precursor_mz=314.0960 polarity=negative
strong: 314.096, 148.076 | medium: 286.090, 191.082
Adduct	[M-H]-
Formula	C16H17N3O2S
Smiles	CCC(=O)Nc1ccc(C(=O)NN=Cc2sccc2C)cc1
Instrument	Orbitrap ID-X
Collision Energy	20% (normalized)
